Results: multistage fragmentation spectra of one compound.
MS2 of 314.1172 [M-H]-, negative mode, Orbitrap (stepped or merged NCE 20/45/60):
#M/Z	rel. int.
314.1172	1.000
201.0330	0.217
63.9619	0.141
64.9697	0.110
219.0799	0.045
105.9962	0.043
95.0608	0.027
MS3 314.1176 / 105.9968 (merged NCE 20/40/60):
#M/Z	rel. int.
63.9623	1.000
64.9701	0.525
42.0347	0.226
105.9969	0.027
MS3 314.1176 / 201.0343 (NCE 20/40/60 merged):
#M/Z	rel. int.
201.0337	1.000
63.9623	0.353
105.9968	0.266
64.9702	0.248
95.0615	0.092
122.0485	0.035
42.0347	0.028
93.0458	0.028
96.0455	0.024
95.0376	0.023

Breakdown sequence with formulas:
C13H20N3O4S-, minus C11H16N2O2 gives C2H4NO2S-
C13H20N3O4S-, minus C6H11NO gives C7H9N2O3S-
What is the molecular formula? C13H21N3O4S. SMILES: Cc1noc(C)c1S(=O)(=O)NC1CN(C2CCOCC2)C1.
